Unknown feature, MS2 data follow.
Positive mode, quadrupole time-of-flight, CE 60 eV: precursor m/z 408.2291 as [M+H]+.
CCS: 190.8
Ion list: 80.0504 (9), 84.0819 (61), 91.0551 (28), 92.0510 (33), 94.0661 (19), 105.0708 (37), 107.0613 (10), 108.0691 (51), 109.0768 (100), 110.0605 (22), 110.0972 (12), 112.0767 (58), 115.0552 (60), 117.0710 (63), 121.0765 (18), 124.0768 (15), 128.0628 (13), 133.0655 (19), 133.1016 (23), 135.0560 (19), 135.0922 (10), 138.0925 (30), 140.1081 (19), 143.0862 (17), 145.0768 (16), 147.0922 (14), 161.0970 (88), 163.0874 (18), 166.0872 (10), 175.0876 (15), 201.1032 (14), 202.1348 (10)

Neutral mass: 407.2209. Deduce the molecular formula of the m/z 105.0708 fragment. C8H9+. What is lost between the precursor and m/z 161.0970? C13H17N3O2. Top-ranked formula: C24H29N3O3. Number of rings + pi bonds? 12. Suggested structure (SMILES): Cc1ccc(NC(=O)C2CCCN(C(=O)C(C)Oc3ccc4c(c3)CCC4)C2)nc1.
